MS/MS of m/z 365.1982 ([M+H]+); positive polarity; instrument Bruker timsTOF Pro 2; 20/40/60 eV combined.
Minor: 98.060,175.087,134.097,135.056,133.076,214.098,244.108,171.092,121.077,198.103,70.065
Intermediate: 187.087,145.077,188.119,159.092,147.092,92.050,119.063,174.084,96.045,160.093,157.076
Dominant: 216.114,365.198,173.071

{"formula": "C21H24N4O2", "smiles": "CCc1ccccc1NC(=O)CN(C)Cc1cc(=O)n2cc(C)ccc2n1", "name": "N-(2-ethylphenyl)-2-[methyl({7-methyl-4-oxo-4H-pyrido[1,2-a]pyrimidin-2-yl}methyl)amino]acetamide"}
